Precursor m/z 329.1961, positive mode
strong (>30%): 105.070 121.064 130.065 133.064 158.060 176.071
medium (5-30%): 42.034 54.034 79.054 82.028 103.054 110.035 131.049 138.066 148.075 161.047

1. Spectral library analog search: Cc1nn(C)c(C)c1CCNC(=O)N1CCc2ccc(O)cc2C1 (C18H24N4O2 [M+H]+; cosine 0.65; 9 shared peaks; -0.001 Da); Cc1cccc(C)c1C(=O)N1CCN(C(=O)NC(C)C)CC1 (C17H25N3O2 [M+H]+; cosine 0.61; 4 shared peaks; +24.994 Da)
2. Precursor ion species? [M+H]+
3. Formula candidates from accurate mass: C10H28N6O4S (-1.4 ppm), C18H24N4O2 (-3.4 ppm), C11H29N4O5P (+3.9 ppm); 18 CHNOPSFCl formulas within 5 ppm
4. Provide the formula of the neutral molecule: C18H24N4O2
5. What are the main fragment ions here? 158.060 C10H8NO+; 133.064 C9H9O+; 130.065 C9H8N+; 121.064 C8H9O+; 105.070 C8H9+
6. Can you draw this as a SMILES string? CCCOc1ccc2c(c1)CCN(C(=O)Cc1cn(CC)nn1)C2
7. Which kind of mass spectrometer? Orbitrap ID-X
8. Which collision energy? 60% (normalized)
